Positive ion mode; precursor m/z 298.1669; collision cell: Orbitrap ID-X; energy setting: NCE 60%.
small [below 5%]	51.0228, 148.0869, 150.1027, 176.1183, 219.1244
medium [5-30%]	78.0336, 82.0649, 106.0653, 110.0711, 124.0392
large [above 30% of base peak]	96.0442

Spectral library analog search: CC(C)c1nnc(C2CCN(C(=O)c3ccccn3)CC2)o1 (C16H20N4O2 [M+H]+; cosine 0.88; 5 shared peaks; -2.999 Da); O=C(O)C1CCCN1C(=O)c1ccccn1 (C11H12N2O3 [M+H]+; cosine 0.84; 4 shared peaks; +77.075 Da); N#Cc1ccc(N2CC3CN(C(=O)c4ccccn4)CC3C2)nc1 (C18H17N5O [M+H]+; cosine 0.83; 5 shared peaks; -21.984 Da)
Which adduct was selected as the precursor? [M+H]+
Determine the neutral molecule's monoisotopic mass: 297.1590
Which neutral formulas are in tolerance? C13H28FNOS2 (0.0 ppm), C13H20FN5O2 (-1.6 ppm), C16H19N5O (+2.2 ppm), C12H24FNO6 (+2.9 ppm), C12H27NO5S (-4.6 ppm); 10 CHNOPSFCl formulas within 5 ppm
Which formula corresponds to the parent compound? C16H19N5O
Which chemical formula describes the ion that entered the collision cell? C16H20N5O+
Main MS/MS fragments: 176.1183 C10H14N3+; 110.0711 C5H8N3+; 96.0442 C5H6NO+; 82.0649 C5H8N+; 78.0336 C5H4N+
Structure, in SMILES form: O=C(c1ccccn1)N1CCC(c2nnc3n2CCC3)CC1
